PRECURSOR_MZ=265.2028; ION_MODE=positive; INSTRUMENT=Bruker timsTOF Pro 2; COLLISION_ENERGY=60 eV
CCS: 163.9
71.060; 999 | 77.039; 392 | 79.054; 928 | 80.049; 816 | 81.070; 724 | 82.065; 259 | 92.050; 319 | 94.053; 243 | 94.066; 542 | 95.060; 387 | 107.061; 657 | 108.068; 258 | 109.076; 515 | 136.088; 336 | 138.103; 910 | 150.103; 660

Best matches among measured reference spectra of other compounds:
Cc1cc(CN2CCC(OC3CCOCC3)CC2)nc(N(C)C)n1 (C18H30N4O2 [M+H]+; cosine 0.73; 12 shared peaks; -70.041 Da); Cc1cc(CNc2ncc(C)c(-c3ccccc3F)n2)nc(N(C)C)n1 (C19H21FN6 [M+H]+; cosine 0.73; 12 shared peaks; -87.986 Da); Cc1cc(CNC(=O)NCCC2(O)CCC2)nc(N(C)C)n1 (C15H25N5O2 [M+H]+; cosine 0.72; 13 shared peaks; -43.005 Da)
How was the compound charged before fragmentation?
[M+H]+
Enter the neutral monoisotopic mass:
264.1950
Candidate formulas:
C14H24N4O (+1.9 ppm), C11H25FN4O2 (-2.4 ppm), C12H29N2O2P (-4.3 ppm), C13H29ClN2O (-5.0 ppm), C13H28O5 (+7.0 ppm); 6 CHNOPSFCl formulas within 10 ppm
What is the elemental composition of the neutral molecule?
C14H24N4O
Putative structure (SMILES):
Cc1cc(CNC2(CO)CCCC2)nc(N(C)C)n1
